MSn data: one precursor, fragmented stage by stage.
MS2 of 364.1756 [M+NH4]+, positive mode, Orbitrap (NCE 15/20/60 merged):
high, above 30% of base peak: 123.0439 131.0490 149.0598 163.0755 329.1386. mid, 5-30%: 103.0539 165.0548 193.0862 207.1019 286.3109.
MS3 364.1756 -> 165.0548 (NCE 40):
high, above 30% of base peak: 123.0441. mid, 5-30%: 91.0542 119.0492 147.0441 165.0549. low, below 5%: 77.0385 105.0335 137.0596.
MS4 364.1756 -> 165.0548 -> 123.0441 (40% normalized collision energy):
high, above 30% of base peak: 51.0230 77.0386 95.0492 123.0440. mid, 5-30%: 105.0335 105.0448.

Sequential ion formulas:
C19H26NO6+ -(C10H17NO3)-> C9H9O3+ -(C2H2O)-> C7H7O2+
formula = C19H22O6
smiles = O=C(CCc1ccc(O)c(O)c1)CCC(O)Cc1ccc(O)c(O)c1
